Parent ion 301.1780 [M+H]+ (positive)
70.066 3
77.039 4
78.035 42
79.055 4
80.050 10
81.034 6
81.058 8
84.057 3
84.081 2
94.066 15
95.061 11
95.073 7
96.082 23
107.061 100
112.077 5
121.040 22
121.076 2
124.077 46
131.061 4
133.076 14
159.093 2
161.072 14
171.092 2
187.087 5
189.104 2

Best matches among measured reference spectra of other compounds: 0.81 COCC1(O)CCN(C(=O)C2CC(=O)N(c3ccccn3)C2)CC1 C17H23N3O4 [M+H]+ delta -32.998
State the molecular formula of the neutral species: C15H20N6O
Precursor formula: C15H21N6O+
Label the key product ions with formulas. 124.077 C7H10NO+; 107.061 C6H7N2+; 78.035 C5H4N+
Structure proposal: Cn1ncnc1CN1CCCC(C(=O)Nc2ccccn2)C1
Instrument: Bruker timsTOF Pro 2
Which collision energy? 60 eV
Collision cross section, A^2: 167.1
